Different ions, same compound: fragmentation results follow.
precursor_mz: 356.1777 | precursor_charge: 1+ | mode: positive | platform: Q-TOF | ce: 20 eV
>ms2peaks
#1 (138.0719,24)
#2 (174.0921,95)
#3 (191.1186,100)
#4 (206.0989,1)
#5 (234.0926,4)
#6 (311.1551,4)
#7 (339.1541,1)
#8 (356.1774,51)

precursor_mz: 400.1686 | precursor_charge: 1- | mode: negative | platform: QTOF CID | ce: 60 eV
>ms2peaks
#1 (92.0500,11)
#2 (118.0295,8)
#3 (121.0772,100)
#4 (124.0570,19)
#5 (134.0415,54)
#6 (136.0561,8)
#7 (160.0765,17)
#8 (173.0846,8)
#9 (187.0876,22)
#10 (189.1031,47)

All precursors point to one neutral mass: 355.1704 from 356.1777 as [M+H]+, 355.1704 from 400.1686 as [M+HCOO]-.
FORMULA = C20H22FN3O2
FRAGMENTS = from the [M+H]+ precursor, 138.0719 C8H9FN+
NAME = N-[3-({2-[(4-fluoro-2-methylphenyl)amino]acetamido}methyl)phenyl]cyclopropanecarboxamide
SMILES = Cc1cc(F)ccc1NCC(=O)NCc1cccc(NC(=O)C2CC2)c1
